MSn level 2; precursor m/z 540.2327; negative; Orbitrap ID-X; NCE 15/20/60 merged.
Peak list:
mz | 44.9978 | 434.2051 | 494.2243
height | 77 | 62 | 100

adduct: [M+HCOO]-
formula: C25H32F3N3O4
smiles: CC(Cc1cc2c(c(C(N)=O)c1)N(CCCO)CC2)NCCOc1ccccc1OCC(F)(F)F
name: Silodosin
